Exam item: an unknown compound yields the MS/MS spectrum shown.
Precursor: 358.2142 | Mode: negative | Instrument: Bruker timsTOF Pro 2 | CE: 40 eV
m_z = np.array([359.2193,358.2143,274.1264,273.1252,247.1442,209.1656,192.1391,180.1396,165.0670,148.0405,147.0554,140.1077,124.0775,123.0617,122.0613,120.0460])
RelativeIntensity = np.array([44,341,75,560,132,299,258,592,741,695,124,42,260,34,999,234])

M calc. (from [M-H]-): 358.2142 + 1.0073 = 359.2215 Da
Candidates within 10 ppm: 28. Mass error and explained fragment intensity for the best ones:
C13H29N9OS -0.3 ppm, 94%
C20H29N3O3 +1.6 ppm, 97%
C15H30ClN7O +4.0 ppm, 95%
C14H30N7O2P +4.5 ppm, 97%
C13H26FN9O2 +5.9 ppm, 87%
Equal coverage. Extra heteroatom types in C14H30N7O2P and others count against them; C20H29N3O3 stands (+1.6 ppm, RDBE 8).
Peak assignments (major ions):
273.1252 C15H17N2O3-, loss of C5H11N
180.1396 C11H18NO-, loss of C9H10N2O2
165.0670 C8H9N2O2-, loss of C12H19NO
148.0405 C8H6NO2-, loss of C12H22N2O
122.0613 C7H8NO-, loss of C13H20N2O2
It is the C20H29N3O3 compound drawn as O=C(CC1CCN(C(=O)CCc2ccc(=O)[nH]c2)CC1)NC1CCCC1.
